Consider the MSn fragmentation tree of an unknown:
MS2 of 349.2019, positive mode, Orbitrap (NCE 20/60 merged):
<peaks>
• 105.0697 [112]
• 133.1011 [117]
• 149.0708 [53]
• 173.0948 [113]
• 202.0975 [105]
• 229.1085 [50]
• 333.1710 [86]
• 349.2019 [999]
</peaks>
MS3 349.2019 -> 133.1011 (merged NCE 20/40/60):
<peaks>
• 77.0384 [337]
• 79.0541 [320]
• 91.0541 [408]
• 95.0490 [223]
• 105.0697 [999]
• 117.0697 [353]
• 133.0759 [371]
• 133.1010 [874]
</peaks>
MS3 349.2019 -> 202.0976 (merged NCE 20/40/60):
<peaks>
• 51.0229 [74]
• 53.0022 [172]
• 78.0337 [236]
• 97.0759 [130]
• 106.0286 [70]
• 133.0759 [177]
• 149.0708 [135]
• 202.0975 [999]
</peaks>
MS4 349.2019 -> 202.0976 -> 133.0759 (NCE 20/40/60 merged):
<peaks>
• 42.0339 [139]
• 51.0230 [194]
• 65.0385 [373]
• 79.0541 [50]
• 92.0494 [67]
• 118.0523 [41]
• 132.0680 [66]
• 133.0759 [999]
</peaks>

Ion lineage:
C21H25N4O+ -(C11H12N4O)-> C10H13+
C21H25N4O+ -(C10H13N)-> C11H12N3O+
- Which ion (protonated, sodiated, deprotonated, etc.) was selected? [M+H]+
- Formula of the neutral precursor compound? C21H24N4O
- Report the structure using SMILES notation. Cc1cc(C)n(-c2ccc(C(=O)NCc3ccc(C(C)C)cc3)cn2)n1
- Compound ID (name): 6-(3,5-DIMETHYL-1H-PYRAZOL-1-YL)-N-{[4-(PROPAN-2-YL)PHENYL]METHYL}PYRIDINE-3-CARBOXAMIDE
